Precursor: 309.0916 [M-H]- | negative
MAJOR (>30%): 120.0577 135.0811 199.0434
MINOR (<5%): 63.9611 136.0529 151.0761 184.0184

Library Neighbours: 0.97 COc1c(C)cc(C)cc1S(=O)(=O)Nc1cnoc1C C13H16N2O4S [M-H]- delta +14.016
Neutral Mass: 310.0987
Formula: C14H18N2O4S
Precursor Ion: C14H17N2O4S-
Fragments: 199.0434 C9H11O3S-; 135.0811 C9H11O-; 120.0577 C8H8O-
Smiles: Cc1onc(C)c1NS(=O)(=O)c1cc(C)cc(C)c1OC
Instrument: Bruker timsTOF Pro 2
Collision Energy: 40 eV
Ccs: 178.5
